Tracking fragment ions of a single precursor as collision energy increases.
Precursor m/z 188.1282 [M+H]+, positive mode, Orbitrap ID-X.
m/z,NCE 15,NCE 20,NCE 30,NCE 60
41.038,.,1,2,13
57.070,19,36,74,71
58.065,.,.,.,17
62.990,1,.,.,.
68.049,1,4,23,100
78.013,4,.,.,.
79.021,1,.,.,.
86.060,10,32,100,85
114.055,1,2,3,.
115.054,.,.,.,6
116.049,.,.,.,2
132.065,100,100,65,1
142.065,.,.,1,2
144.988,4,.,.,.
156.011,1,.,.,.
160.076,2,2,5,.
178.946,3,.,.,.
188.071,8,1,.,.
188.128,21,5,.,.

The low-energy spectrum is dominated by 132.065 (C5H10NO3+), the high-energy spectrum by 68.049 (C4H6N+).
1. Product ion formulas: 132.065 C5H10NO3+; 86.060 C4H8NO+; 68.049 C4H6N+; 58.065 C3H8N+; 57.070 C4H9+; 41.038 C3H5+
2. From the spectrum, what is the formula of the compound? C9H17NO3
3. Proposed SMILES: CC(C)(C)OC1CNC(C(=O)O)C1
4. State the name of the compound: H-Hyp(tBu)-OH
